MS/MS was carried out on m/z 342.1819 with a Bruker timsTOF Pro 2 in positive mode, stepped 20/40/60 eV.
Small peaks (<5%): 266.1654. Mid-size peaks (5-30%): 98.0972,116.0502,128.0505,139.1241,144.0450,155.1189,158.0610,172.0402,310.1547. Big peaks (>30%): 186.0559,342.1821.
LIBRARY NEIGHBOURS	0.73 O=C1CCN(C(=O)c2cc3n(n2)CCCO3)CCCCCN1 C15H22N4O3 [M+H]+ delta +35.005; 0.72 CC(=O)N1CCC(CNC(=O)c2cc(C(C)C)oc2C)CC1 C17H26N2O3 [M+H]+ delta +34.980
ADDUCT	[M+H]+
FORMULA	C19H23N3O3
PRECURSOR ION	C19H24N3O3+
RDBE	10
SMILES	CN1CCCCC(N(C)C(=O)c2cnc3ccccc3c2OC)C1=O
